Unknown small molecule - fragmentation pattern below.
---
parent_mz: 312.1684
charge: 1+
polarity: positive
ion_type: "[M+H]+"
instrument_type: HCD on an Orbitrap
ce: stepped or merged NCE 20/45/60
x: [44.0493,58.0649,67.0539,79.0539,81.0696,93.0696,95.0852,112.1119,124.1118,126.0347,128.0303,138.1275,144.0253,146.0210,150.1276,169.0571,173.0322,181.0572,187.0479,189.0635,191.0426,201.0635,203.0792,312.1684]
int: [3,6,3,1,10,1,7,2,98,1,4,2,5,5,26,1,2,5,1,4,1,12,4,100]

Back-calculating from [M+H]+, 312.1684 - 1.0073 yields a neutral mass of 311.1611 Da.
Neutral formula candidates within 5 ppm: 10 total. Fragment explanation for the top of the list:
C16H20F3N3 +0.6 ppm, 96%
C14H17N9 +1.4 ppm, 91%
C10H22FN5O5 +2.0 ppm, 83%
m/z 181.0572: C9H7F2N2+ (C16H20F3N3); unassigned (C14H17N9).
Fragment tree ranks C16H20F3N3 first (+0.6 ppm, RDBE 7).
Going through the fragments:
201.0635 C9H8F3N2+, loss of C7H13N
150.1276 C10H16N+, loss of C6H5F3N2
146.0210 C6H3F3N+, loss of C10H18N2
124.1118 C8H14N+, loss of C8H7F3N2
95.0852 C7H11+, loss of C9H10F3N3
81.0696 C6H9+, loss of C10H12F3N3
58.0649 C3H8N+, loss of C13H13F3N2
Fragment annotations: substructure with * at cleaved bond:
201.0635 *C1CN(c2ncccc2C(F)(F)F)C1
150.1276 *CC(C*)N1CC2CCCC2C1
146.0210 *c1ncccc1C(F)(F)F
124.1118 *C(*)N1CC2CCCC2C1
What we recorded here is 2-(3-{octahydrocyclopenta[c]pyrrol-2-yl}azetidin-1-yl)-3-(trifluoromethyl)pyridine, with formula C16H20F3N3 and SMILES FC(F)(F)c1cccnc1N1CC(N2CC3CCCC3C2)C1.
Stereochemical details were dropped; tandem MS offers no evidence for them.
